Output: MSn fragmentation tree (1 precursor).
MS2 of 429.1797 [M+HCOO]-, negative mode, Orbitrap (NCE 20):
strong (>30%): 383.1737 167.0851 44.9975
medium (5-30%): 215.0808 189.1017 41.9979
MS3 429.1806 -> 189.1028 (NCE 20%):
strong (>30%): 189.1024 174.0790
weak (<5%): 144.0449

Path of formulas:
C26H25N2O4- -(C15H12O3)-> C11H13N2O-
Q: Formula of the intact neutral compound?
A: C25H24N2O2
Q: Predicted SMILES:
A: COc1ccc2[nH]cc(CCNC(=O)C(c3ccccc3)c3ccccc3)c2c1
